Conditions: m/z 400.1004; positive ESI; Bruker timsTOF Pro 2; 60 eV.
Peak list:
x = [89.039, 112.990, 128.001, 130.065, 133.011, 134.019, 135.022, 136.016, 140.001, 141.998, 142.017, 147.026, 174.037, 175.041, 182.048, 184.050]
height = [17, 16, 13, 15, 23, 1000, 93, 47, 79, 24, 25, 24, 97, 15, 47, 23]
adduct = [M+H]+
formula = C19H18ClN5OS
rdbe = 13
smiles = O=C(NCc1nc(-c2ccccc2)cs1)c1nc(N2CCCC2)ncc1Cl
